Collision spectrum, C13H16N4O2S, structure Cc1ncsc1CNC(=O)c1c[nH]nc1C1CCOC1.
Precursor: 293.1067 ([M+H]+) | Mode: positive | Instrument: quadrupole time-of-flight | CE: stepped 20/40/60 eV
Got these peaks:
# >30%
112.0219 / 119.0608 / 165.0665
# 5-30%
85.0107 / 92.0496 / 100.0217 / 109.0399 / 129.0486 / 137.0712 / 147.0562 / 180.0775 / 293.1074
# <5%
65.0386 / 81.0446 / 109.0765 / 114.0177 / 135.0555 / 163.0505 / 182.0931
